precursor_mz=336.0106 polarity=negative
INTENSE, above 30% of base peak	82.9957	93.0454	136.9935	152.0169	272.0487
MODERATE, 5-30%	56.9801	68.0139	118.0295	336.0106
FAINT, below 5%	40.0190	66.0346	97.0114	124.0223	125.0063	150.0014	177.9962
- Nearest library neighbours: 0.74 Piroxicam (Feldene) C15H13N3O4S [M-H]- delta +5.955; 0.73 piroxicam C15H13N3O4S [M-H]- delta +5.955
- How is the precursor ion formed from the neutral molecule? [M-H]-
- Monoisotopic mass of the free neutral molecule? 337.0191
- what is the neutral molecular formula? C13H11N3O4S2
- What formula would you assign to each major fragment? 272.0487 C13H10N3O2S-, 152.0169 C7H6NOS-, 136.9935 C6H3NOS-, 93.0454 C5H5N2-, 82.9957 C4H3S-
- Neutral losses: O2S (sulfur dioxide) to 272.0487
- Chemotaxonomic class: Amino acids, peptides, and analogues
- Annotated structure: CN1C(C(=O)Nc2ccccn2)=C(O)c2sccc2S1(=O)=O
- Substance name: tenoxicam
- Instrument: Orbitrap ID-X, MSn scans merged into one pseudo-MS2
- Which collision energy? NCE 15/20/40/60 merged
